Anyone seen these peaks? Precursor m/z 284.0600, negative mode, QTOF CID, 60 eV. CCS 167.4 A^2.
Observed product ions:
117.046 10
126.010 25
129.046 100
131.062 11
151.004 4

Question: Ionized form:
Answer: [M-H]-
Question: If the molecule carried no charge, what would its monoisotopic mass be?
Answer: 285.0669
Question: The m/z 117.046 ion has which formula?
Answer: C7H5N2-
Question: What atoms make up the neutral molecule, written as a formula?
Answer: C15H12ClN3O
Question: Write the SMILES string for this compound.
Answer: O=C(Cc1c[nH]c2ncccc12)Nc1cccc(Cl)c1
Question: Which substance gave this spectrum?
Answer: N-(3-chlorophenyl)-2-{1H-pyrrolo[2,3-b]pyridin-3-yl}acetamide
